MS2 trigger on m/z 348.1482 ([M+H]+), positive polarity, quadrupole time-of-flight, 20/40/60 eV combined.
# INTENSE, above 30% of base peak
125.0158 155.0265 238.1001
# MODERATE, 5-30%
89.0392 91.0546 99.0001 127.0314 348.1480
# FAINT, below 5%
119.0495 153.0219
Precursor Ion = C18H23ClN3O2+
Formula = C18H22ClN3O2
Smiles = COc1cccc(Cl)c1CNC1(c2noc(C3CC3)n2)CCCC1
